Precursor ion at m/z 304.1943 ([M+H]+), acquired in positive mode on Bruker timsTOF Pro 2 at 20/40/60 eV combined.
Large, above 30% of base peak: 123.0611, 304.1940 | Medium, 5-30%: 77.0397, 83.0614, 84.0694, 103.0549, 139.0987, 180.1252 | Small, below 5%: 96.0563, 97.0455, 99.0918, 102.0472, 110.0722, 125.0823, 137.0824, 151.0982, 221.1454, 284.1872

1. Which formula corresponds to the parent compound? C16H22FN5
2. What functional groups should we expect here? tertiary amine; benzene ring; piperazine; aryl fluoride
3. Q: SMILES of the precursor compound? Cc1nc(CN2CCN(Cc3ccc(F)c(C)c3)CC2)n[nH]1
